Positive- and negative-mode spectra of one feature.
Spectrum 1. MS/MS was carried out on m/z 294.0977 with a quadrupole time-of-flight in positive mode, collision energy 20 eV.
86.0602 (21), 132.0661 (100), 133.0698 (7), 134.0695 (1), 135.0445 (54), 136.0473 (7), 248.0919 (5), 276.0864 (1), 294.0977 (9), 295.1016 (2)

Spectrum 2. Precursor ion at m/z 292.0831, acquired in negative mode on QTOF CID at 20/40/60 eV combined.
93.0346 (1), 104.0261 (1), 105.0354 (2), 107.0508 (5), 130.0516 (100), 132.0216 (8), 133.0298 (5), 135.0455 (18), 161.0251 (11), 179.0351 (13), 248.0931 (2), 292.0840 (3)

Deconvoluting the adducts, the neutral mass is 293.0904 from 294.0977 as [M+H]+, 293.0904 from 292.0831 as [M-H]-.
Suggest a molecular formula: C14H15NO6
Identify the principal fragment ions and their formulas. from the [M-H]- precursor, 161.0251 C9H5O3-, 135.0455 C8H7O2-, 132.0216 C8H4O2-, 130.0516 C5H8NO3-, 107.0508 C7H7O-
Structure, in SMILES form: O=C(O)C1COCCN1C(=O)Cc1ccc2c(c1)OCO2
Give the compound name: 4-[2-(1,3-dioxaindan-5-yl)acetyl]morpholine-3-carboxylic acid
